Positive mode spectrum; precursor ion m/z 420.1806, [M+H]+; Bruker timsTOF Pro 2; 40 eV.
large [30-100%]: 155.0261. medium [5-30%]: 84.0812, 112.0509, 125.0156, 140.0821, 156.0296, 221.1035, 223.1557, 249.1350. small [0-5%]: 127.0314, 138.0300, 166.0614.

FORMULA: C20H26ClN5O3
SMILES: CCOc1cc(NC2CCN(C(=O)NCc3ccc(Cl)cc3OC)CC2)ncn1
